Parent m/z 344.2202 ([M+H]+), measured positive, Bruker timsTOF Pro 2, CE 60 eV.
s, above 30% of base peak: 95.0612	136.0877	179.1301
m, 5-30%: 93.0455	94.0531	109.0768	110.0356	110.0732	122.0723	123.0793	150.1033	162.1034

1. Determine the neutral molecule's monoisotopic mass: 343.2121
2. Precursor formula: C17H26N7O+
3. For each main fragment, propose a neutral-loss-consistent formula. 179.1301 C9H15N4+, 136.0877 C7H10N3+, 109.0768 C6H9N2+, 95.0612 C5H7N2+, 93.0455 C5H5N2+
4. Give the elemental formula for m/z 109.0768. C6H9N2+
5. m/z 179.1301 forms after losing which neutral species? C8H11N3O
6. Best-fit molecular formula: C17H25N7O
7. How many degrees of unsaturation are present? 9
8. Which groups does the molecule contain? aniline nitrogen, urea, piperazine, pyrazole, pyrimidine
9. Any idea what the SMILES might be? n1cc(NC(=O)N2CCN(c3ccnc(C)n3)CC2)cn1CC(C)C
